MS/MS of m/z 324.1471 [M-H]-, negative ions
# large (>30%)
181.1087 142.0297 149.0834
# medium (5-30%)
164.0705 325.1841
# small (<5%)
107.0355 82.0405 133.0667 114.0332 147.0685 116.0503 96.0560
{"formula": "C17H19N5O2", "precursor_ion": "C17H18N5O2-", "fragments": "181.1087 C8H13N4O-; 149.0834 C7H9N4-; 142.0297 C9H4NO-", "smiles": "COC1CC(c2nc(C)n[nH]2)N(C(=O)Cc2ccc(C#N)cc2)C1", "name": "4-{2-[(2S,4R)-4-methoxy-2-(3-methyl-1H-1,2,4-triazol-5-yl)pyrrolidin-1-yl]-2-oxoethyl}benzonitrile", "instrument": "Bruker timsTOF Pro 2", "collision_energy": "40 eV", "ccs": "187.7"}
